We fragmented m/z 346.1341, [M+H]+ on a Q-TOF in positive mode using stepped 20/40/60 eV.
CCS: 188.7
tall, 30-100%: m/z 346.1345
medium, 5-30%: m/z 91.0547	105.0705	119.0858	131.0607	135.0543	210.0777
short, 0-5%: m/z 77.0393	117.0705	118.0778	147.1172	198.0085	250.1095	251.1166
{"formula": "C16H19N5O2S", "smiles": "CCC(C)(C)c1ccc(S(=O)(=O)Nc2nc3cnccn3n2)cc1", "name": "4-(2-methylbutan-2-yl)-N-{[1,2,4]triazolo[1,5-a]pyrazin-2-yl}benzene-1-sulfonamide"}
